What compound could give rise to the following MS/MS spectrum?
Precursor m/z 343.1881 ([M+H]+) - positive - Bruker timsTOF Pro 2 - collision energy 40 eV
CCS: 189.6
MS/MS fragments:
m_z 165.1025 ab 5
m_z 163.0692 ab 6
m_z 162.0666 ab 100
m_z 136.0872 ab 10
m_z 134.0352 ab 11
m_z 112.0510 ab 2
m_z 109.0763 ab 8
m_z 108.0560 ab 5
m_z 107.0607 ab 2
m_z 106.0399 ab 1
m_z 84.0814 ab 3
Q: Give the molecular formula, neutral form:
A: C17H22N6O2
Q: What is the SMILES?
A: c1(C2CC2)ncc(NC(=O)NC2(c3noc(CC)n3)CCCC2)cn1
